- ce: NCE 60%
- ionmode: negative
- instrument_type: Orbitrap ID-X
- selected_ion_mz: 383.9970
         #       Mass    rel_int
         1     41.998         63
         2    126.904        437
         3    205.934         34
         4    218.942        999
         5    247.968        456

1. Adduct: [M+Cl]-
2. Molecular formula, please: C11H16IN3O2
3. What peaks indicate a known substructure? 126.904 = iodide; 41.998 = cyanate
4. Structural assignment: CC(C)(C)OC(=O)N1CCc2nc(I)[nH]c2C1
